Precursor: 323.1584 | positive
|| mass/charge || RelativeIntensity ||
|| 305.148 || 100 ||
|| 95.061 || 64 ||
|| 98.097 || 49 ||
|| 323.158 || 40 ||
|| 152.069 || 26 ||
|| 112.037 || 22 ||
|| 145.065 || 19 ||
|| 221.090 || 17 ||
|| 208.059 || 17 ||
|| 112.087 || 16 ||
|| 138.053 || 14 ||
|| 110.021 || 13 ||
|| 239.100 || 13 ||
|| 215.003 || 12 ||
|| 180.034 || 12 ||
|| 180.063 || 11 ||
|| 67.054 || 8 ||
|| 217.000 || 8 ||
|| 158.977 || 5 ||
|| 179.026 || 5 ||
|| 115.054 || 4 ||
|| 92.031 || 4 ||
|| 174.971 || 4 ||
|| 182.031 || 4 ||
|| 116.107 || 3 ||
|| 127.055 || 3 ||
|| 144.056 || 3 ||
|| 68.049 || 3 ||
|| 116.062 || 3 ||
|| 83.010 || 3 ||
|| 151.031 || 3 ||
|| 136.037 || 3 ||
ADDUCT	[M+H]+
FORMULA	C14H21F3N2O3
FRAGMENTS	305.148 C14H20F3N2O2+, 221.090 C9H12F3N2O+, 152.069 C6H9F3N+, 112.037 C3H5F3N+, 98.097 C6H12N+
SMILES	CN(CC1CC(O)C1)C(=O)C1CCCN(CC(F)(F)F)C1=O
INSTRUMENT	Bruker timsTOF Pro 2
COLLISION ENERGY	20/40/60 eV combined
CCS	166.2
